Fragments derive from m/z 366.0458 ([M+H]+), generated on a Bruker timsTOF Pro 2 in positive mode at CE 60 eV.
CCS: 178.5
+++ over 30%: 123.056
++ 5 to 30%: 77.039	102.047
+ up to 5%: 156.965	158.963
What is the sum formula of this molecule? C15H16BrN3O3
Structure, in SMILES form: Cc1cc(C(=O)NC(CC(=O)O)c2cccc(Br)c2)nn1C
